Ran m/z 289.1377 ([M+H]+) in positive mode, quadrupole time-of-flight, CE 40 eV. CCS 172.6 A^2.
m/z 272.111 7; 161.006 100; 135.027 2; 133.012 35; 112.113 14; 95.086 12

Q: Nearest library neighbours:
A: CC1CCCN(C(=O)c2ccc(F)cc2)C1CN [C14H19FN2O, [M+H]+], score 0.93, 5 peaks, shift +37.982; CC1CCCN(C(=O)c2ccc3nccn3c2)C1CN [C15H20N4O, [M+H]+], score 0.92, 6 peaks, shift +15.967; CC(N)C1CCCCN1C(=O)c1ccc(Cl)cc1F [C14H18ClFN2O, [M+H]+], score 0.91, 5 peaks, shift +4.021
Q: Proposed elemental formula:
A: C16H20N2OS
Q: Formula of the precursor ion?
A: C16H21N2OS+
Q: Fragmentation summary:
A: 272.111 C16H18NOS+, 161.006 C9H5OS+, 133.012 C8H5S+, 112.113 C7H14N+, 95.086 C7H11+
Q: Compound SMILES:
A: CC(N)C1CCCCN1C(=O)c1ccc2sccc2c1
